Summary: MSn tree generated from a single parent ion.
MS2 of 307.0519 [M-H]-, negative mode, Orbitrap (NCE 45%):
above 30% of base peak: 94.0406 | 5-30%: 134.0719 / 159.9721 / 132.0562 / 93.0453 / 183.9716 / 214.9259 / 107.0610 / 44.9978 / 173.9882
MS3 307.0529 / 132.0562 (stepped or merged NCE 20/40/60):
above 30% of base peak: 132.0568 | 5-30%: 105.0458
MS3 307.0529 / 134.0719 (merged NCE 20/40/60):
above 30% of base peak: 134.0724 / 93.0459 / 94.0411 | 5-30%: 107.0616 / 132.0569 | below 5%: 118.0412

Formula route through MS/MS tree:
C14H13Cl2N4-, minus C7H7Cl2N gives C7H6N3-
C14H13Cl2N4-, minus C7H5Cl2N gives C7H8N3-
Question: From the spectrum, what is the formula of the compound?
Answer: C14H14Cl2N4
Question: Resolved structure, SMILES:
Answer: Clc1ccc(N2CCC(Nc3cnccn3)C2)cc1Cl
